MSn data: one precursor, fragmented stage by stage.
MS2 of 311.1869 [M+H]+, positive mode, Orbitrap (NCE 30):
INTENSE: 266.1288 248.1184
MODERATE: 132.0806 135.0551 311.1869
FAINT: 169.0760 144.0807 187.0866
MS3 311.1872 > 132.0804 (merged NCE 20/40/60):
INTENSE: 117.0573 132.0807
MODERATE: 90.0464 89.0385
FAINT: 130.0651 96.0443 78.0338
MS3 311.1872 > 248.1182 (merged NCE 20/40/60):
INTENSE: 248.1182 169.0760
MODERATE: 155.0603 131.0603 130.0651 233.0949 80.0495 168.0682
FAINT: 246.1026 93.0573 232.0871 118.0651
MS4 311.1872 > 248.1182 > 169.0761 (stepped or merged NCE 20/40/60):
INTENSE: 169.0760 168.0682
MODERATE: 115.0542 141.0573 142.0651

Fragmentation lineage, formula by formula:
C18H23N4O+ -(C9H13N3O)-> C9H10N+
C18H23N4O+ -(C2H9NO)-> C16H14N3+ -(C5H5N)-> C11H9N2+
Q: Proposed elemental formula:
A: C18H22N4O
Q: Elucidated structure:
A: CN(C)C(=O)c1cccnc1N1CCC(c2ccccn2)CC1
